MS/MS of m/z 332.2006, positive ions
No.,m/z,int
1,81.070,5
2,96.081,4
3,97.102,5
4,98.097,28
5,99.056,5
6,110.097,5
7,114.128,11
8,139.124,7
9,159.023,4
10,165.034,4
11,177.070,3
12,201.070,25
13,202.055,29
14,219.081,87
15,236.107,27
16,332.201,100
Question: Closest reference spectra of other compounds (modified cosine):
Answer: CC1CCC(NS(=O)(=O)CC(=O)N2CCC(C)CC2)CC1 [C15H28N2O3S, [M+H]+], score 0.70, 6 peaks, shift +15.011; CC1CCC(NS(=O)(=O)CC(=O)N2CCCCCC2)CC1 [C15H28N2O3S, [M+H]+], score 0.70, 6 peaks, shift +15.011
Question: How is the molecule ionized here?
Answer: [M+H]+
Question: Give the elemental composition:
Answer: C15H29N3O3S
Question: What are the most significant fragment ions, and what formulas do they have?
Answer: 236.107 C8H18N3O3S+; 219.081 C8H15N2O3S+; 202.055 C8H12NO3S+; 201.070 C8H13N2O2S+; 98.097 C6H12N+
Question: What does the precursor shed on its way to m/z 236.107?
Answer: C7H12
Question: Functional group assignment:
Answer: amide, primary amine, sulfonamide, piperidine
Question: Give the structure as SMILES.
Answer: CC1CC(N)CCN1C(=O)CS(=O)(=O)NC1CCC(C)CC1
Question: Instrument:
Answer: Bruker timsTOF Pro 2
Question: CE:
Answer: stepped 20/40/60 eV
Question: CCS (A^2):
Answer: 183.1
